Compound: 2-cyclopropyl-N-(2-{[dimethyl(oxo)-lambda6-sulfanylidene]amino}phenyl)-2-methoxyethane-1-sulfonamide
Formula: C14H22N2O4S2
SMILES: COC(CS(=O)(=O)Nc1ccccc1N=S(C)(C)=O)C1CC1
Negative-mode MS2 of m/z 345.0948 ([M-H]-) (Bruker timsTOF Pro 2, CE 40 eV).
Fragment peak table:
63.9628:13[O2S-] 64.9708:3[HO2S-] 106.0539:42 131.0175:68[C5H7O2S-] 152.0045:12 163.0437:75[C6H11O3S-] 169.0063:12 169.0126:3 237.0700:100 268.0908:2 315.0479:4[C12H15N2O4S2-]
